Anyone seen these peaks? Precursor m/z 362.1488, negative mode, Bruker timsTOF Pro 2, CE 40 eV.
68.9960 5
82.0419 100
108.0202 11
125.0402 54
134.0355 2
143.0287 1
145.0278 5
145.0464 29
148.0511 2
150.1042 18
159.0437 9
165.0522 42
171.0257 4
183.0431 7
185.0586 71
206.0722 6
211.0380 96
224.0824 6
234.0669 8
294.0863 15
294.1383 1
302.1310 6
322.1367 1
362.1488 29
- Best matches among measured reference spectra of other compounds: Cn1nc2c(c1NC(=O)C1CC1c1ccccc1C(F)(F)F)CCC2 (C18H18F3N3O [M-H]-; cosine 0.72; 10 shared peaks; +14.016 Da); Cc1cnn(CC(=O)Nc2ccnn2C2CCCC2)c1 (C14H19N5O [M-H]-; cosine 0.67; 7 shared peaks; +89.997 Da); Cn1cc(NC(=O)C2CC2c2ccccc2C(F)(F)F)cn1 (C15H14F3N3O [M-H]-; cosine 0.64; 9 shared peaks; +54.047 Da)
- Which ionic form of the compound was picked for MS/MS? [M-H]-
- MONOISOTOPIC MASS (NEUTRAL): 363.1558
- Give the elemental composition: C19H20F3N3O
- 2D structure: O=C(Nc1ccnn1C1CCCC1)C1CC1c1ccccc1C(F)(F)F
